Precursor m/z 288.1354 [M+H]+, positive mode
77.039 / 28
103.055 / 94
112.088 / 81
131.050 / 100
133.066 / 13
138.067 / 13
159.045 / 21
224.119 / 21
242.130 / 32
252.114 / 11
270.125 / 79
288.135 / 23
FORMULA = C15H17N3O3
FRAGMENTS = 270.125 C15H16N3O2+, 242.130 C14H16N3O+, 131.050 C9H7O+, 112.088 C5H10N3+, 103.055 C8H7+
DIAGNOSTIC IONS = 77.039 = phenyl
SMILES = CCn1cc(NC(=O)CCc2ccccc2C(=O)O)cn1
INSTRUMENT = Bruker timsTOF Pro 2
COLLISION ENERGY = 20/40/60 eV combined
